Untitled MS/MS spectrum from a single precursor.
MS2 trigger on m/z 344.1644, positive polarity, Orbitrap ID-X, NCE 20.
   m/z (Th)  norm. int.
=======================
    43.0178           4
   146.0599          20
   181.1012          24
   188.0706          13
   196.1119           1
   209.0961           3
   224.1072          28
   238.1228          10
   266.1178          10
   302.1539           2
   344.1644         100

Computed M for [M+H]+: 344.1644 - 1.0073 = 343.1571
Searched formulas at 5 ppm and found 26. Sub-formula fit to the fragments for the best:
C23H21NO2 -0.3 ppm, 100%
C14H23FN5O2P -0.6 ppm, 78%
C13H19F2N7O2 +0.9 ppm, 100%
C20H22FNO3 -3.6 ppm, 98%
C16H18FN7O +4.2 ppm, 80%
Parsimony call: C23H21NO2 (-0.3 ppm, RDBE 14) beats C13H19F2N7O2, which covers the fragments equally but needs more heteroatom kinds.
Peak-by-peak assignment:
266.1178 C17H16NO2+, loss of benzene (C6H6)
238.1228 C16H16NO+, loss of C7H6O
224.1072 C15H14NO+, loss of C8H8O
188.0706 C11H10NO2+, loss of C12H12
181.1012 C14H13+, loss of C9H9NO2
146.0599 C9H8NO+, loss of C14H14O
43.0178 C2H3O+, loss of C21H19NO
The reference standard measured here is N-(3-acetylphenyl)-2,2-diphenylpropanamide, C23H21NO2, CC(=O)c1cccc(NC(=O)C(C)(c2ccccc2)c2ccccc2)c1.
